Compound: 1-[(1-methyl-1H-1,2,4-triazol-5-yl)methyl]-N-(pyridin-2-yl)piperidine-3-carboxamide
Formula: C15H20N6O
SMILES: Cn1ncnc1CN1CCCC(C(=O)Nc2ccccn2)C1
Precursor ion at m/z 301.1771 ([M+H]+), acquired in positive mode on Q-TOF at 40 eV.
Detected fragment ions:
S (over 30%): [107.0613, 124.0765]
M (5 to 30%): [96.0816, 112.0764, 161.0717, 175.0868, 187.0875, 189.1044, 218.1296]
W (up to 5%): [81.0341, 94.0659, 95.0611, 96.0562, 121.0404, 133.0768, 149.0716, 200.1187, 207.1249]
CCS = 167.1
